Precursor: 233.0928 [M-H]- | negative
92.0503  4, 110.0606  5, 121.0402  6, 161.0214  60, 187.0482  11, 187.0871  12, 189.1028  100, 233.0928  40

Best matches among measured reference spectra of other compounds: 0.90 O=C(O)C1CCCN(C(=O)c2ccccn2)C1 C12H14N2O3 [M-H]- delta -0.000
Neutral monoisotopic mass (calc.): 234.1004
Which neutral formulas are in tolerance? C12H14N2O3 (-1.6 ppm), C7H15ClN6O (+2.1 ppm), C7H14F4N2O2 (+4.0 ppm); 5 CHNOPSFCl formulas within 5 ppm
Which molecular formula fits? C12H14N2O3
Translate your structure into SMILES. O=C(O)C1CCN(C(=O)c2cccnc2)CC1
Instrument: Orbitrap ID-X
Collision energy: NCE 30%
